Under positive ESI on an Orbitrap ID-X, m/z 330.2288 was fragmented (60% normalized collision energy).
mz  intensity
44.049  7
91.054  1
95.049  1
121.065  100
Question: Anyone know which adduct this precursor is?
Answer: [M+H]+
Question: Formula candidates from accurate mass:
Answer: C18H27N5O (-0.1 ppm), C10H29ClFN9 (-1.0 ppm), C18H35NS2 (+1.3 ppm), C15H28FN5O2 (-3.6 ppm), C13H27F4N5 (+3.8 ppm); 6 CHNOPSFCl formulas within 5 ppm
Question: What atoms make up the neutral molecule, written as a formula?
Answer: C18H27N5O
Question: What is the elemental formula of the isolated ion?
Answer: C18H28N5O+
Question: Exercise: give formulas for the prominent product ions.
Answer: 121.065 C8H9O+; 44.049 C2H6N+
Question: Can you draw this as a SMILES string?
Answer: COc1ccc(C2(CNC(C)c3nnnn3C)CCCCC2)cc1
